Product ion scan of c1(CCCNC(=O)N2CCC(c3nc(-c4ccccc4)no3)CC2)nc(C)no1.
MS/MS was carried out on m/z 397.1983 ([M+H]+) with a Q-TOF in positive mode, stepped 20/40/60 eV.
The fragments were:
MAJOR, over 30%: m/z 230.130 [C13H16N3O+] 145.041 [C8H5N2O+] 168.078 [C7H10N3O2+] 397.199 [C20H25N6O3+]
MODERATE, 5 to 30%: m/z 256.109 [C14H14N3O2+] 112.076 [C6H10NO+] 125.072 [C6H9N2O+] 84.081 [C5H10N+] 77.039 [C6H5+]
MINOR, up to 5%: m/z 228.114 [C13H14N3O+] 110.060 [C6H8NO+] 97.077 [C5H9N2+] 94.066 [C6H8N+]
CCS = 185.6
